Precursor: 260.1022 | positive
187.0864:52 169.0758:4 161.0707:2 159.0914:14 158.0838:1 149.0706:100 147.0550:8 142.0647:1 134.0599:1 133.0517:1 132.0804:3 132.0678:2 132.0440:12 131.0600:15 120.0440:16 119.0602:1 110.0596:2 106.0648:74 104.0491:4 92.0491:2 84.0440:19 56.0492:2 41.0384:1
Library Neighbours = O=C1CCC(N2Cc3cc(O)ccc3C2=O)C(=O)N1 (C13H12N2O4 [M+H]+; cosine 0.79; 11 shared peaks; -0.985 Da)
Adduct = [M+H]+
Neutral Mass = 259.0957
Formula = C13H13N3O3
Precursor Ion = C13H14N3O3+
Fragments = 187.0864 C11H11N2O+; 149.0706 C8H9N2O+; 106.0648 C7H8N+
Smiles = Nc1ccc2c(c1)C(=O)N(C1CCC(=O)NC1=O)C2
Instrument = Orbitrap ID-X
Collision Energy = NCE 60
